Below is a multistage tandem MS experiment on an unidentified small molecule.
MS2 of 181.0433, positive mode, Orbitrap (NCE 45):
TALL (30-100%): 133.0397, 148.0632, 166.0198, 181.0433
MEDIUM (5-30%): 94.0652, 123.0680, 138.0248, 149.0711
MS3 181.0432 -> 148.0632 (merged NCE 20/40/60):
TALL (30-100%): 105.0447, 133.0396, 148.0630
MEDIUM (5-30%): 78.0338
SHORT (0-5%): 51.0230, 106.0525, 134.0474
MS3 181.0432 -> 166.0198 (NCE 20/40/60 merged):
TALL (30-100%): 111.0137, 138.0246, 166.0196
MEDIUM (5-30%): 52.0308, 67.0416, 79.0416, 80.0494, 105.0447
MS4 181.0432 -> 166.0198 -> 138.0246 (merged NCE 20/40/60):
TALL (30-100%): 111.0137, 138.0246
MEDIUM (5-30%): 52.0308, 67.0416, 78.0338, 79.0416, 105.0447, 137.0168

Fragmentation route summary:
C8H9N2OS+ -(HS)-> C8H8N2O+
C8H9N2OS+ -(CH3)-> C7H6N2OS+ -(CO)-> C6H6N2S+
Question: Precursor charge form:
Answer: [M+H]+
Question: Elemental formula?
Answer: C8H8N2OS
Question: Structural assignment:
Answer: COc1ccc2[nH]c(=S)[nH]c2c1
